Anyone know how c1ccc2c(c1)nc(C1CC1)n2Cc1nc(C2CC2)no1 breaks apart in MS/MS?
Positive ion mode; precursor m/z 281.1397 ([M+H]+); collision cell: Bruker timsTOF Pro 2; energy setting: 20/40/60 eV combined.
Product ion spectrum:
156.068 30 C10H8N2+
157.076 59 C10H9N2+
169.076 11 C11H9N2+
171.092 58 C11H11N2+
281.140 100 C16H17N4O+
Ion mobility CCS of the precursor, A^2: 167.6
